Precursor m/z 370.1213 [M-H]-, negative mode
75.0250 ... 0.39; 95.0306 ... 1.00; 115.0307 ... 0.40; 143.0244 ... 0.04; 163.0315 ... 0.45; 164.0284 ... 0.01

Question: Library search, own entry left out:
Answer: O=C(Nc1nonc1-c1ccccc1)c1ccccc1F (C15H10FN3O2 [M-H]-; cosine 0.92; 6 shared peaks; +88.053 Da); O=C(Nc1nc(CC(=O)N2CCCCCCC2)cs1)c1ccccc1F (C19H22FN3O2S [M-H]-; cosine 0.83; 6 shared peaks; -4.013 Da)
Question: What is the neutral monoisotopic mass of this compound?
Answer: 371.1281
Question: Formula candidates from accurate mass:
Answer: C19H18FN3O4 (+1.2 ppm), C15H23ClN5O2P (+2.1 ppm), C15H25F3NO2PS (-2.7 ppm), C14H18F5N3O3 (+4.7 ppm); 97 CHNOPSFCl formulas within 10 ppm
Question: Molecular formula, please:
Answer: C19H18FN3O4
Question: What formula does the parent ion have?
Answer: C19H17FN3O4-
Question: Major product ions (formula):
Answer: 95.0306 C6H4F-
Question: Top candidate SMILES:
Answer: CCOc1ccc(-c2nonc2NC(=O)c2ccccc2F)cc1OCC
Question: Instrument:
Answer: Bruker timsTOF Pro 2
Question: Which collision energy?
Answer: 60 eV
Question: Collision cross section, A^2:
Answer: 186.2
